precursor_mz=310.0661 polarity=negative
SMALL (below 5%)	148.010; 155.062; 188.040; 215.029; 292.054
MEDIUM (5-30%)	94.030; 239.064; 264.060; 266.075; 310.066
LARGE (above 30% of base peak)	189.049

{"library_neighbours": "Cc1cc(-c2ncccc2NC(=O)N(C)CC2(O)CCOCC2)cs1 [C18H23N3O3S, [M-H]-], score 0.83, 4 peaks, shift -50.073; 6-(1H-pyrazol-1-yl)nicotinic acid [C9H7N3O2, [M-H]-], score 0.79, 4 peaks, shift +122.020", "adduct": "[M-H]-", "neutral_mass": "311.0728", "candidate_formulas": "C9H13N9S2 (-0.5 ppm), C16H13N3O2S (+1.7 ppm), C13H17ClF3NS (+3.7 ppm), C17H14NO3P (+7.2 ppm), C9H13F3N5O2P (-8.1 ppm); 59 CHNOPSFCl formulas within 10 ppm", "formula": "C16H13N3O2S", "name": "N-(2-cyclopropyl-1,3-benzothiazol-6-yl)-2-hydroxypyridine-3-carboxamide", "smiles": "O=C(Nc1ccc2nc(C3CC3)sc2c1)c1cccnc1O", "instrument": "Bruker timsTOF Pro 2", "collision_energy": "40 eV", "ccs": "176.8"}
